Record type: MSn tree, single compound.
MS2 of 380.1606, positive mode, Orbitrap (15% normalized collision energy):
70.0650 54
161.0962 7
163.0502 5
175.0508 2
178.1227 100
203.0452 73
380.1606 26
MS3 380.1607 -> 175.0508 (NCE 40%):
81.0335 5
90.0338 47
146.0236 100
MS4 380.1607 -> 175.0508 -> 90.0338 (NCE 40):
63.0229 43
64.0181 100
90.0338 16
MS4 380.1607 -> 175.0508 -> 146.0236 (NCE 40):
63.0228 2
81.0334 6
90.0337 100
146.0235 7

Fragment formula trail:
C21H22N3O4+ -(C12H15NO2)-> C9H7N2O2+ -(C3H3NO2)-> C6H4N+
C21H22N3O4+ -(C12H15NO2)-> C9H7N2O2+ -(CH3N)-> C8H4NO2+
adduct	[M+H]+
formula	C21H21N3O4
smiles	COc1ccc(C2CCCN2C(=O)Cn2c(=O)[nH]c3ccccc3c2=O)cc1
